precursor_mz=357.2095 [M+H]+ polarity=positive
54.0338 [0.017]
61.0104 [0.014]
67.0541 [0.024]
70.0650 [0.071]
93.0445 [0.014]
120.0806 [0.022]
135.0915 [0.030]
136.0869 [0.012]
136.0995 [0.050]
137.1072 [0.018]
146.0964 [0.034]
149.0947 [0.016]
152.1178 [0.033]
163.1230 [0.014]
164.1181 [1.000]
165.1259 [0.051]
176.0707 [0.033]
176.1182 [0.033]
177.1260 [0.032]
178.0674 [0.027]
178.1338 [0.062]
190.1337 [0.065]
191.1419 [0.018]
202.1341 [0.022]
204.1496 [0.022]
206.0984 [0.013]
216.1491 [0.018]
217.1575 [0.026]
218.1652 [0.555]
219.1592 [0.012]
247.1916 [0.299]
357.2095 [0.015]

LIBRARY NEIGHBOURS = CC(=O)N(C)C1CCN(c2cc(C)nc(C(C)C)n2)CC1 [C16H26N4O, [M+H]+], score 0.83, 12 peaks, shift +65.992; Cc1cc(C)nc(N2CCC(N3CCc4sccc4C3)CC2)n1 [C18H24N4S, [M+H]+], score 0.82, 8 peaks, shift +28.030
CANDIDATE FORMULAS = C17H26F2N4O2 (-0.4 ppm), C14H27F3N4O3 (-3.7 ppm), C12H29FN6O3S (+4.6 ppm); 22 CHNOPSFCl formulas within 5 ppm
FORMULA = C17H26F2N4O2
SMILES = Cc1cc(N2CCC(N(C)C(=O)COC(F)F)CC2)nc(C(C)C)n1
INSTRUMENT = Orbitrap ID-X
COLLISION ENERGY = NCE 60
